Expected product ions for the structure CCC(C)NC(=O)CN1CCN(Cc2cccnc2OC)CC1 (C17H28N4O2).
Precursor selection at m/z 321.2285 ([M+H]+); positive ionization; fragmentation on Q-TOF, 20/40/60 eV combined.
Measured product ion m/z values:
[
> 65.0391 = 0.05 <C5H5+>
> 78.0341 = 0.02 <C5H4N+>
> 92.0497 = 0.94 <C6H6N+>
> 94.0653 = 0.16 <C6H8N+>
> 97.0762 = 0.13 <C5H9N2+>
> 98.0835 = 0.04 <C5H10N2+>
> 99.0916 = 0.03 <C5H11N2+>
> 122.0604 = 0.64 <C7H8NO+>
> 198.1604 = 0.09 <C10H20N3O+>
> 220.1447 = 0.16 <C12H18N3O+>
> 321.2292 = 1.00 <C17H29N4O2+>
]
